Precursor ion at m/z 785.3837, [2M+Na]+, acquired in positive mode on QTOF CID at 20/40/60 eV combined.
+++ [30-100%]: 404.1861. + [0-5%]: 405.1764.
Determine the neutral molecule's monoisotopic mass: 381.1965. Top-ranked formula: C21H24FN5O. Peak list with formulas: 404.1861 C21H24FN5NaO+.
